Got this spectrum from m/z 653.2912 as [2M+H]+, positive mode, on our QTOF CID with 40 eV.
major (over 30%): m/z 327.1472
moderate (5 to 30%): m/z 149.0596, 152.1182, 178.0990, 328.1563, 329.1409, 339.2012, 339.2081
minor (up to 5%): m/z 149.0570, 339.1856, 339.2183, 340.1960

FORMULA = C14H22N4O3S
GROUPS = sulfone, urea
SMILES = CC1(NC(=O)Nc2ccc(C(C)(C)C)nn2)CCS(=O)(=O)C1
